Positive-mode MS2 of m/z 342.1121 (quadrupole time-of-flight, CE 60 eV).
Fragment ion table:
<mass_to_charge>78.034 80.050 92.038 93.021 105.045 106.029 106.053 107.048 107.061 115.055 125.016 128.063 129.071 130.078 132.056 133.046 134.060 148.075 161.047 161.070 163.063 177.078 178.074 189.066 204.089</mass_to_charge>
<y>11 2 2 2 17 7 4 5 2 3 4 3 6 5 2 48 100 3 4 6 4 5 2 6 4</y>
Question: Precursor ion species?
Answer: [M+H]+
Question: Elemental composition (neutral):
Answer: C17H16ClN5O
Question: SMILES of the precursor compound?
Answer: Cn1nnc2cc(C(=O)NC3CC(c4ccc(Cl)cc4)C3)cnc21
